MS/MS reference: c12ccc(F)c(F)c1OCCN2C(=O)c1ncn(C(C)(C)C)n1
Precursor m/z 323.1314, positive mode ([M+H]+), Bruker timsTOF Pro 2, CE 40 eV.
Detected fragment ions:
strong (>30%): 96.020
medium (5-30%): 267.069 198.037 172.057 171.049 170.042
weak (<5%): 156.026 150.035 142.047 69.009
Collision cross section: 173.6
